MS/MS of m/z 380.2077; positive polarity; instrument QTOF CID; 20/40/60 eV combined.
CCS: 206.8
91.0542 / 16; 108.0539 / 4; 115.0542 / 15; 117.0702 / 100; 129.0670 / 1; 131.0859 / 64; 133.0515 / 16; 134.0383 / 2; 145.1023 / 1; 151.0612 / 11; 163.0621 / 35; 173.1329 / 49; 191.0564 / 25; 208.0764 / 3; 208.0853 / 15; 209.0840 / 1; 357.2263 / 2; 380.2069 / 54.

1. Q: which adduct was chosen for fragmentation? [M+H]+
2. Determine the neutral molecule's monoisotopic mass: 379.2008
3. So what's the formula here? C21H25N5O2
4. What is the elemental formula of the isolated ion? C21H26N5O2+
5. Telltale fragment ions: 91.0542 = benzyl/tropylium
6. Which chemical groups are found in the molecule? amide, benzene ring, pyrazole, pyrimidine
7. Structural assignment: Cn1ncc2c(=O)n(CC(=O)NC3CC(C)(C)CCc4ccccc43)cnc21
